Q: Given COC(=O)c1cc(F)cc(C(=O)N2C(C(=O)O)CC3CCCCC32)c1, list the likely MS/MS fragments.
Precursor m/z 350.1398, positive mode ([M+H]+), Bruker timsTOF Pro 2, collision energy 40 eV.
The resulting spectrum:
peak(181.0300, 100) peak(153.0358, 23) peak(138.0115, 6) peak(124.1119, 6) peak(198.0558, 3)
Collision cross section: 181.2
